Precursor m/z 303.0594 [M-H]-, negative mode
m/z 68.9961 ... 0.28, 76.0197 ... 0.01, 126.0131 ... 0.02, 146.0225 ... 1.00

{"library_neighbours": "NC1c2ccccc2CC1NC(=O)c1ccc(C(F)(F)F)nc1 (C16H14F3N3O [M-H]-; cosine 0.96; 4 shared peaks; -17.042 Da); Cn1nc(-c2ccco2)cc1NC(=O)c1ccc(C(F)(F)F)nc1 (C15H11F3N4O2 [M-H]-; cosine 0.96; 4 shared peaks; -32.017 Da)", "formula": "C12H11F3N2O4", "rdbe": "7", "smiles": "O=C(O)C1CN(C(=O)c2ccc(C(F)(F)F)nc2)CCO1", "instrument": "Bruker timsTOF Pro 2", "collision_energy": "60 eV", "ccs": "161.9"}
